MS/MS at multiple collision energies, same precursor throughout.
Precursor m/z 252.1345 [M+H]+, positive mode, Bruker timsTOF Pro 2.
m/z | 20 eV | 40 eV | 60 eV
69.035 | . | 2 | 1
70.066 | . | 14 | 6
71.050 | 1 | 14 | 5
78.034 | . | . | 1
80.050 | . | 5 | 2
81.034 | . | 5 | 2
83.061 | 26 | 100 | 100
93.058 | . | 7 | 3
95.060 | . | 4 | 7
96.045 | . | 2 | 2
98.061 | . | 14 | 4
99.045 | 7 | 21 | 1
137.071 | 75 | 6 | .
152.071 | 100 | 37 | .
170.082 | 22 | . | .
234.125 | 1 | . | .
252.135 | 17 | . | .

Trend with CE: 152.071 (C8H10NO2+) dominant early, 83.061 (C4H7N2+) dominant late.
Exercise: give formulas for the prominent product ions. 170.082 C8H12NO3+, 152.071 C8H10NO2+, 137.071 C7H9N2O+, 99.045 C5H7O2+, 98.061 C5H8NO+, 83.061 C4H7N2+, 71.050 C4H7O+, 70.066 C4H8N+
Q: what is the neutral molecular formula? C12H17N3O3
Structure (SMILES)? OC(=O)C1CC(NC(=O)CCn2cc(C)cn2)C1
